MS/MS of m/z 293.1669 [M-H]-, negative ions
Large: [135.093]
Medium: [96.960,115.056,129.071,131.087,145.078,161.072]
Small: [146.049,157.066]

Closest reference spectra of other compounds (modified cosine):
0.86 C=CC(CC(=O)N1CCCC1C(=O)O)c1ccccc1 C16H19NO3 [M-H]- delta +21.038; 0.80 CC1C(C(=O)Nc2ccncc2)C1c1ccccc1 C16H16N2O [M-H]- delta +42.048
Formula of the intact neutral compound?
C19H22N2O
Formula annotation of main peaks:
135.093 C8H11N2-; 129.071 C10H9-; 115.056 C9H7-
SMILES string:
Cc1cc(C)c(NC(=O)C2CC2c2ccccc2C)c(C)n1
MS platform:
Orbitrap ID-X
Which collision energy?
NCE 60
